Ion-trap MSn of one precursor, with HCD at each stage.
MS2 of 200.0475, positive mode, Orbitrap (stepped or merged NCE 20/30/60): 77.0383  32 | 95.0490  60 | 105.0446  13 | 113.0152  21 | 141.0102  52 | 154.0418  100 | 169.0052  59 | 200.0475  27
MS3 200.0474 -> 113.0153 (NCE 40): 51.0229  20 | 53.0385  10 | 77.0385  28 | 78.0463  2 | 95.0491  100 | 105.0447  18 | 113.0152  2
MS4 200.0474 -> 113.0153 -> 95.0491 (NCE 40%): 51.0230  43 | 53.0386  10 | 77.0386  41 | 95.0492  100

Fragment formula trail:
C9H11ClNO2+ -(C3H5NO2)-> C6H6Cl+
- Name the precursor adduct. [M+H]+
- Which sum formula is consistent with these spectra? C9H10ClNO2
- Assign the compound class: Organic acids and derivatives > Carboxylic acids and derivatives
- Annotation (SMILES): N(C)C(C(=O)O)c1ccccc1Cl
